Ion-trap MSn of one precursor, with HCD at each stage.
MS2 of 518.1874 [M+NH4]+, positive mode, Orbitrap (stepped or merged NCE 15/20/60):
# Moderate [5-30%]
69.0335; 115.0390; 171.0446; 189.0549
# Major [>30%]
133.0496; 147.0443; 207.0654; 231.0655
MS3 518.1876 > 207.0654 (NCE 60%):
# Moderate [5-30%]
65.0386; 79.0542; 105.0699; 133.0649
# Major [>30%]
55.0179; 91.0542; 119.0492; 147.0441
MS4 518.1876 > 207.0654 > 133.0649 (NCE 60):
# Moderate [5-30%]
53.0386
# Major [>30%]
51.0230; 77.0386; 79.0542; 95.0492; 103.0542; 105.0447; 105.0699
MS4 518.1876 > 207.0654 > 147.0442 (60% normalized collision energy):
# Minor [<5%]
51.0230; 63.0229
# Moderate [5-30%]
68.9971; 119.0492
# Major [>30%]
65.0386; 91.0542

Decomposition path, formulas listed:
C22H32NO13+ -(C11H21NO9)-> C11H11O4+ -(C2H2O3)-> C9H9O+
C22H32NO13+ -(C11H21NO9)-> C11H11O4+ -(C2H4O2)-> C9H7O2+
- Candidate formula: C22H28O13
- Canonical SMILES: O=C(O)CCc1cc2ccoc2cc1OC1OC(COC2OCC(O)(CO)C2O)C(O)C(O)C1O
